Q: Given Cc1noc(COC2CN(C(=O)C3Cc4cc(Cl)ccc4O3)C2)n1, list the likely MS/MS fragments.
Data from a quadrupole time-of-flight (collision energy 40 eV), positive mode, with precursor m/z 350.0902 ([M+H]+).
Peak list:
- BIG PEAKS: 125.016 153.011 97.040 95.061
- MID-SIZE PEAKS: 153.066
CCS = 170.1
